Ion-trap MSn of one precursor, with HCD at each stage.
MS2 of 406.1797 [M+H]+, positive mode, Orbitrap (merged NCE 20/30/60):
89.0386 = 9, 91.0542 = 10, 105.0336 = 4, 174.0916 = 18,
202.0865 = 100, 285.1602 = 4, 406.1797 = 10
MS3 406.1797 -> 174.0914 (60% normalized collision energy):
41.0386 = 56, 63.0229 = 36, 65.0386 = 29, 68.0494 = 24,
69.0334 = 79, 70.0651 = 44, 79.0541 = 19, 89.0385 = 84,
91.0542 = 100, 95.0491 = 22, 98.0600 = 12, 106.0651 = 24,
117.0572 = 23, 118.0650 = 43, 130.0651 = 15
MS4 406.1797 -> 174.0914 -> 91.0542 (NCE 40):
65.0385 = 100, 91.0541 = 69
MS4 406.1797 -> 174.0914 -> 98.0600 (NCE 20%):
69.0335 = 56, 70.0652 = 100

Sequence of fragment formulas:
C20H28N3O4S+ -(C9H16N2O3S)-> C11H12NO+ -(C4H5NO)-> C7H7+
C20H28N3O4S+ -(C9H16N2O3S)-> C11H12NO+ -(C6H4)-> C5H8NO+
{"formula": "C20H27N3O4S", "smiles": "O=C1CCCN1Cc1ccc(C(=O)N2CCCC(N3CCCS3(=O)=O)C2)cc1"}
